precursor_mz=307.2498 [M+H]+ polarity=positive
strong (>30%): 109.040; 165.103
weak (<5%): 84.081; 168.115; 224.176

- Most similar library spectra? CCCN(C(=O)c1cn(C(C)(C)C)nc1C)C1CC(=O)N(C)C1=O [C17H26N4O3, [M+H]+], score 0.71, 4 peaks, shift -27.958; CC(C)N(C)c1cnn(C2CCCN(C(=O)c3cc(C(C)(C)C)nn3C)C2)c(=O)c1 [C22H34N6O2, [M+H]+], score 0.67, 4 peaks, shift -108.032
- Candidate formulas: C17H30N4O (+1.8 ppm), C14H31FN4O2 (-1.9 ppm), C16H35ClN2O (-4.1 ppm), C10H27FN10 (+6.9 ppm); 7 CHNOPSFCl formulas within 10 ppm
- Top-ranked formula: C17H30N4O
- Tentative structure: CCCN(C(=O)c1cnn(CC(C)C)c1C)C1CCNCC1
- Instrument: Bruker timsTOF Pro 2
- Collision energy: 40 eV
- CCS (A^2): 182.1
